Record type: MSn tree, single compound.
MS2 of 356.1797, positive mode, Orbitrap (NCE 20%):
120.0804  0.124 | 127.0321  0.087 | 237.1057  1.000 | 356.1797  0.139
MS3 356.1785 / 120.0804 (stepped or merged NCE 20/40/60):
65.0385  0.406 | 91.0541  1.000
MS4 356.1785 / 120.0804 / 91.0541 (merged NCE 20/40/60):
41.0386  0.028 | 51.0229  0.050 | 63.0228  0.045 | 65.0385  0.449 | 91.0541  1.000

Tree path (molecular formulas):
C20H26N3OS+, minus C12H16N2OS gives C8H10N+, minus CH3N gives C7H7+
The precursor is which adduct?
[M+H]+
Assigned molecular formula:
C20H25N3OS
Report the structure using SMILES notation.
O=C(Nc1nc2c(s1)CN(Cc1ccccc1)CC2)C1CCCCC1
Record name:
N-{5-BENZYL-4H,5H,6H,7H-[1,3]THIAZOLO[5,4-C]PYRIDIN-2-YL}CYCLOHEXANECARBOXAMIDE
